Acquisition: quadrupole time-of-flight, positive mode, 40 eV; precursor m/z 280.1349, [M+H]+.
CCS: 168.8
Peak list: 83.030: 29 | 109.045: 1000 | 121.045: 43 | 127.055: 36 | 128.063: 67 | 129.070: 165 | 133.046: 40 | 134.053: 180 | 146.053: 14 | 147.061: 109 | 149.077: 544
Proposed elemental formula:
C15H18FNO3
Resolved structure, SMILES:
O=C(NC1CC(c2ccccc2F)C1)C1(O)CCOC1
